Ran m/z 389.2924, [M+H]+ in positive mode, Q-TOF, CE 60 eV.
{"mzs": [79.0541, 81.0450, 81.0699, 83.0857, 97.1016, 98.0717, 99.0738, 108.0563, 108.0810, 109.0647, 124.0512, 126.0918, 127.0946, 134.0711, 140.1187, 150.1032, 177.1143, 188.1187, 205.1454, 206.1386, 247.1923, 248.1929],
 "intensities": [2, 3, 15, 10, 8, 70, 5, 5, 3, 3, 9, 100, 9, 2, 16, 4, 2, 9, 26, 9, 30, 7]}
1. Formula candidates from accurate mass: C19H37FN4O3 (+0.4 ppm), C20H41N2O3P (-0.9 ppm), C22H36N4O2 (+3.3 ppm), C22H44OS2 (+4.5 ppm), C27H36N2 (-7.0 ppm); 18 CHNOPSFCl formulas within 10 ppm
2. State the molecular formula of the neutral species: C22H36N4O2
3. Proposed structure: C(C(=O)NC1CCC(C(=O)Nc2cc(C)n(C(C)C)n2)CC1)C1CCCCC1
